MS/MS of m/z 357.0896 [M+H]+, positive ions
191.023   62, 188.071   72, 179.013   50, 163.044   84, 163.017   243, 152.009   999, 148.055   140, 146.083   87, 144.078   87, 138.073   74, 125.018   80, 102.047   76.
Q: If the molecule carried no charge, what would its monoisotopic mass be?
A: 356.0818
Q: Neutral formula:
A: C13H16F4N2O3S
Q: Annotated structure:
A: CCCCN(CC(N)=O)S(=O)(=O)c1ccc(F)c(C(F)(F)F)c1
Q: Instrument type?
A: Bruker timsTOF Pro 2
Q: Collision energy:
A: 60 eV
Q: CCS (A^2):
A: 183.0
